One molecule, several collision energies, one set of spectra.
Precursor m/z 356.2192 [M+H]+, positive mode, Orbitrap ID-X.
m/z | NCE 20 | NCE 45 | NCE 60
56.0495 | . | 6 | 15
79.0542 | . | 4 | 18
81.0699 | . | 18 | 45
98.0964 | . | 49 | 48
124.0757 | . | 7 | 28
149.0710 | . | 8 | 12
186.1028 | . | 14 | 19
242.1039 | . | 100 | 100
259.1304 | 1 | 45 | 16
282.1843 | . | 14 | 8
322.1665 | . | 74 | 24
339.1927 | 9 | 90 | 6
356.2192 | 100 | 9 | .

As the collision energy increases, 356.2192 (C18H26N7O+) gives way to 242.1039 (C12H12N5O+) as the dominant ion.
Main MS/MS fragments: 339.1927 C18H23N6O+; 322.1665 C18H20N5O+; 259.1304 C12H15N6O+; 242.1039 C12H12N5O+; 98.0964 C6H12N+; 81.0699 C6H9+; 79.0542 C6H7+; 56.0495 C3H6N+
Predicted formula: C18H25N7O
SMILES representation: Cc1ccc(Nc2cc(NC3CCCCC3N)nnc2C(N)=O)nc1C
